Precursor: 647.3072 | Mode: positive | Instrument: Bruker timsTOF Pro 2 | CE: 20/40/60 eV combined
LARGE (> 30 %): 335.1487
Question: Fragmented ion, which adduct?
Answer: [2M+Na]+
Question: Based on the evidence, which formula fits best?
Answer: C17H20N4O2
Question: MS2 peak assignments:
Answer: 335.1487 C17H20N4NaO2+
